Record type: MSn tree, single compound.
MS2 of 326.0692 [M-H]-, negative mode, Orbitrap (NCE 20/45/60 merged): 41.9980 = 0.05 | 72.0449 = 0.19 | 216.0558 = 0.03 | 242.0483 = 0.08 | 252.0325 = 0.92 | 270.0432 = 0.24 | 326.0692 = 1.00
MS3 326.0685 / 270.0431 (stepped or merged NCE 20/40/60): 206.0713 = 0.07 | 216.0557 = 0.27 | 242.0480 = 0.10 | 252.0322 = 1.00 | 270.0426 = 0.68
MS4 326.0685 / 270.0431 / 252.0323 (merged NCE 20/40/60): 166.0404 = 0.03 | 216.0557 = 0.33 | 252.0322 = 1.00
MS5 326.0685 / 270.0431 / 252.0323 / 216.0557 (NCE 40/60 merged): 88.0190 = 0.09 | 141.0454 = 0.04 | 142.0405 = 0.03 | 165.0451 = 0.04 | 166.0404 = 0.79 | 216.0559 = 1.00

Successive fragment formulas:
C17H13ClN3O2-, minus C3H4O gives C14H9ClN3O-, minus H2O gives C14H7ClN3-, minus ClH gives C14H6N3-
Formula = C17H14ClN3O2
Smiles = CCC(=O)Nc1ccccc1-c1nc2cc(Cl)ccc2[nH]c1=O
